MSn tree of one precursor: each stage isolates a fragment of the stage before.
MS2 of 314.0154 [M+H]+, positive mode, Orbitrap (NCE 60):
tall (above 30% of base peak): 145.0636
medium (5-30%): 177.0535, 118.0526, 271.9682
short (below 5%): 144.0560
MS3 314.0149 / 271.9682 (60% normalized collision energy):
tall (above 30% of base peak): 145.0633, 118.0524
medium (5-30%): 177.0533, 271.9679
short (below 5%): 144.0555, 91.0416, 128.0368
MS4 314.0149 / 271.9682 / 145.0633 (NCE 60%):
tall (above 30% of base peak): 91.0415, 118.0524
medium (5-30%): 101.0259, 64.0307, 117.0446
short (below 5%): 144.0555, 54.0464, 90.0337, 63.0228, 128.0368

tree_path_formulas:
C11H13IN3+, minus C3H6 gives C8H7IN3+, minus I gives C8H7N3+
Empirical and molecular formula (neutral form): C11H12IN3. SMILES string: CC(C)Nc1ncnc2ccc(I)cc12.
